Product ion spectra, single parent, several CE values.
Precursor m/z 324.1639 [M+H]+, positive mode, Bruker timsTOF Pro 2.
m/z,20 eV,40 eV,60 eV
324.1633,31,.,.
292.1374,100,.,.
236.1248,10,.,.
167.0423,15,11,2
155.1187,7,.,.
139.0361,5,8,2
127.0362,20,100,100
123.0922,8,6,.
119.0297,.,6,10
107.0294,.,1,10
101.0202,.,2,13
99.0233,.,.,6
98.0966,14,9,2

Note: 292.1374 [C14H16F2N5+] is the top peak at low CE, replaced by 127.0362 [C7H5F2+] once the energy is high.
1. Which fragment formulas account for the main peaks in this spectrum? 292.1374 C14H16F2N5+; 127.0362 C7H5F2+; 98.0966 C6H12N+
2. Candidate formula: C15H19F2N5O
3. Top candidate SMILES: COC1CCN(c2nnnn2Cc2cc(F)ccc2F)CC1C
